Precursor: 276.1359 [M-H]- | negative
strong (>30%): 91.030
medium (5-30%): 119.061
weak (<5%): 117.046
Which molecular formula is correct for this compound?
C14H19N3O3
Exercise: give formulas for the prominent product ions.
119.061 C7H7N2-, 117.046 C7H5N2-, 91.030 C5H3N2-
Loss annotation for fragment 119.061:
C7H11NO3
What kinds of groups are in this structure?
carboxylic acid, amide, pyrimidine
Common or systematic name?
3-[1-(2-cyclopropylpyrimidin-4-yl)-N-(propan-2-yl)formamido]propanoic acid
Give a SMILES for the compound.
CC(C)N(CCC(=O)O)C(=O)c1ccnc(C2CC2)n1
Which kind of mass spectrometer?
Bruker timsTOF Pro 2
CE:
60 eV
Collision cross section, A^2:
172.1
